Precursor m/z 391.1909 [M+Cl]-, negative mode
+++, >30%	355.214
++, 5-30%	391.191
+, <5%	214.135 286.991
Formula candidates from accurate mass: C11H30FN8O2P (+0.5 ppm), C20H28N4O2 (+0.8 ppm), C17H29FN4O3 (-2.4 ppm), C15H29ClN8 (+3.2 ppm), C10H29FN10OS (-4.4 ppm); 18 CHNOPSFCl formulas within 5 ppm
Best-fit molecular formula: C20H28N4O2
What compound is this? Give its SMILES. N(CC)C(=O)CCCC(=O)N1CCCC(c2nc3ccc(C)cc3[nH]2)C1
Instrument: Orbitrap ID-X
Which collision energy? NCE 15%
